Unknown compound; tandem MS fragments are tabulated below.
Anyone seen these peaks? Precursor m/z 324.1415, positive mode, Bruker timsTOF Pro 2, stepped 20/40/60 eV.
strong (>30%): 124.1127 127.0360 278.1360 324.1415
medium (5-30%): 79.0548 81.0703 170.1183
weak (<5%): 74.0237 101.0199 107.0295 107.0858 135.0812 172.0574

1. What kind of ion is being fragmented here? [M+H]+
2. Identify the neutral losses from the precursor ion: CH2O2 (formic acid (or H2O + CO)) to 278.1360
3. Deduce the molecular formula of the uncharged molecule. C17H19F2NO3
4. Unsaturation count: 8
5. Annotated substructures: carboxylic acid; amide; benzene ring; pyrrolidine; aryl fluoride
6. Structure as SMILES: O=C(O)C1CC2CCCCC2N1C(=O)Cc1cccc(F)c1F
